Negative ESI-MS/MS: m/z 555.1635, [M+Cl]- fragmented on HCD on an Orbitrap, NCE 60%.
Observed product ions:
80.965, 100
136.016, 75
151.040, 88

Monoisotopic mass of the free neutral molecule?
520.1945
What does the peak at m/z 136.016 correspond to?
C7H4O3-
Q: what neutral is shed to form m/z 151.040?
C18H25ClO8
Which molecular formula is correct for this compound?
C26H32O11
Into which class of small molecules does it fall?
Lignans, neolignans and related compounds > Lignan glycosides
Origin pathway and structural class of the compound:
Shikimates and Phenylpropanoids / Lignans
Which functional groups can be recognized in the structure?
phenol, alcohol, methoxy, glycoside, benzene ring
Give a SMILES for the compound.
COc1cc(C2OCC3C(c4ccc(OC5OC(CO)C(O)C(O)C5O)c(OC)c4)OCC23)ccc1O
Molecule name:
Symplocosin
List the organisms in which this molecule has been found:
Cistanche tubulosa, Cistanche phelypaea and 14 more
